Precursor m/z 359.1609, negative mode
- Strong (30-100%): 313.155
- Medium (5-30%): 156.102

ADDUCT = [M+HCOO]-
FORMULA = C18H22N2O3
FRAGMENTS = 313.155 C18H21N2O3-; 156.102 C8H14NO2-
NEUTRAL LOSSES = CH2O2 (formic acid from the adduct) to 313.155
SMILES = Cc1[nH]c2ccccc2c1C(=O)N1CCCC(CCC(=O)O)C1
INSTRUMENT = Orbitrap ID-X
COLLISION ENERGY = NCE 20
